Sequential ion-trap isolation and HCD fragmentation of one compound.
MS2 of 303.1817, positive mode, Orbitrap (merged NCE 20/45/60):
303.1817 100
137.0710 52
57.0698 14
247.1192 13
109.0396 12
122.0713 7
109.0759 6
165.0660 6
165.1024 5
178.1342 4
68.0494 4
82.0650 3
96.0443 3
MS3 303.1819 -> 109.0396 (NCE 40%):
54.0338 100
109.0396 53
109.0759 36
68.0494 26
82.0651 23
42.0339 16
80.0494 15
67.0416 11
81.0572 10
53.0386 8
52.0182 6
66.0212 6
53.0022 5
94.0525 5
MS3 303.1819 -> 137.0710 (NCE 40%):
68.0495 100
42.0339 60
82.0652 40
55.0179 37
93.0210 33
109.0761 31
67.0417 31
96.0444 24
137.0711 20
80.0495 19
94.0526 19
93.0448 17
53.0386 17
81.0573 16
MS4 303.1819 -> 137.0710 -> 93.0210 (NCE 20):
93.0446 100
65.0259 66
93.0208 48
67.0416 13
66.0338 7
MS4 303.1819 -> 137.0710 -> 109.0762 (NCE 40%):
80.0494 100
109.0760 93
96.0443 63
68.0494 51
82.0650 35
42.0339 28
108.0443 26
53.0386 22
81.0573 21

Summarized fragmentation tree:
C16H23N4O2+ -(C11H18N2O)-> C5H5N2O+
C16H23N4O2+ -(C9H14N2O)-> C7H9N2O+ -(C2H6N)-> C5H3NO+
C16H23N4O2+ -(C9H14N2O)-> C7H9N2O+ -(CO)-> C6H9N2+
Question: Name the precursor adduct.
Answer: [M+H]+
Question: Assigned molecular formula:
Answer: C16H22N4O2
Question: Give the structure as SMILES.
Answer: COc1ccc(N(C)C(=O)c2cc(C(C)(C)C)nn2C)cn1
